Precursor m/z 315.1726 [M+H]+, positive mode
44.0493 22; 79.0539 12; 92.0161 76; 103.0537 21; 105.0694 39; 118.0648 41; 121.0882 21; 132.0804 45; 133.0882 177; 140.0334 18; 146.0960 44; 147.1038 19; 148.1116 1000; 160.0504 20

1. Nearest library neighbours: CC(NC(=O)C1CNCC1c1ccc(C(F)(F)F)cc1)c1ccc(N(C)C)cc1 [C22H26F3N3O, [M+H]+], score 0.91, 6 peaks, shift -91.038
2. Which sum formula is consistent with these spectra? C15H26N2O3S
3. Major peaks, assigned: 148.1116 C10H14N+; 146.0960 C10H12N+; 133.0882 C9H11N+; 132.0804 C9H10N+; 118.0648 C8H8N+; 105.0694 C8H9+; 92.0161 C2H6NOS+
4. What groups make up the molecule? alcohol; secondary amine; sulfonamide; benzene ring
5. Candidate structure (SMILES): CC(NCCC(C)(C)O)c1ccc(S(=O)(=O)N(C)C)cc1
6. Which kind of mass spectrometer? Orbitrap ID-X
7. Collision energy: NCE 60
